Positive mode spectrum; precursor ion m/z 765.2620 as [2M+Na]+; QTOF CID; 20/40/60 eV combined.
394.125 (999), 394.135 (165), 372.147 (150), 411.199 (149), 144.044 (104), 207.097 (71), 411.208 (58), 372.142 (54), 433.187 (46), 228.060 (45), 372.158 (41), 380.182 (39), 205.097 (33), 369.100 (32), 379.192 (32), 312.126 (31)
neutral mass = 371.1369
formula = C20H21NO6
precursor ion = C40H42N2NaO12+
smiles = COC(=O)Cc1ccc(OCC(=O)Nc2ccc3c(c2)OCCCO3)cc1
